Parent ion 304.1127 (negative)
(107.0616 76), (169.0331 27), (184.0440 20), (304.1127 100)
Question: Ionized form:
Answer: [M-H]-
Question: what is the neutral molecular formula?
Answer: C15H19N3O2S
Question: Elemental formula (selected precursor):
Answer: C15H18N3O2S-
Question: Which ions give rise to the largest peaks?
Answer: 184.0440 C8H10NO2S-, 169.0331 C8H9O2S-, 107.0616 C6H7N2-
Question: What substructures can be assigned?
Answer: sulfonamide, benzene ring, pyrazole
Question: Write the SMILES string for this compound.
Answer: CCc1ccc(S(=O)(=O)N2Cc3c[nH]nc3C(C)C2)cc1
Question: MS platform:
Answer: Bruker timsTOF Pro 2
Question: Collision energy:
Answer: stepped 20/40/60 eV
Question: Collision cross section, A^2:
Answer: 167.6
